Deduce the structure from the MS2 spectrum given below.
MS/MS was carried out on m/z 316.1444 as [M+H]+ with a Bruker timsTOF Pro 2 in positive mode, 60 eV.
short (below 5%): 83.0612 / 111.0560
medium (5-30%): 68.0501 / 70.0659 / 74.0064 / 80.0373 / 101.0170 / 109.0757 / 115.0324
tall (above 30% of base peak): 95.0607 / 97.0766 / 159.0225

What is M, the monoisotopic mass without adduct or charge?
315.1365
Precursor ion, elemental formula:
C12H22N5O3S+
Peak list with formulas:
159.0225 C5H7N2O2S+; 97.0766 C5H9N2+; 95.0607 C5H7N2+
Fragment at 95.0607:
C5H7N2+
Name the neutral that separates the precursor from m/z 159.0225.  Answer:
C7H15N3O
Is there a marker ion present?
70.0659 = pyrrolinium (proline/pyrrolidine immonium)
Which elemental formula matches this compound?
C12H21N5O3S
What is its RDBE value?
5
Structural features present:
sulfonamide; urea; pyrrolidine; imidazole
Annotation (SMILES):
CCNC(=O)N1CCC(NS(=O)(=O)c2cn(C)c(C)n2)C1
